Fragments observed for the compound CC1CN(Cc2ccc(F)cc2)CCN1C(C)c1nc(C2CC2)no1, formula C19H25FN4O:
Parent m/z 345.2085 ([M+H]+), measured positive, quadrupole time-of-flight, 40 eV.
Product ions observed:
#Peak m/z  Height  annotation
84.081  2  C5H10N+
98.097  9  C6H12N+
109.045  100  C7H6F+
111.092  19  C6H11N2+
113.107  3  C6H13N2+
125.108  5  C7H13N2+
126.115  8  C7H14N2+
164.087  19  C10H11FN+
178.103  6  C11H13FN+
192.119  5  C12H15FN+
220.138  45  C13H17FN2+
235.161  69  C14H20FN2+
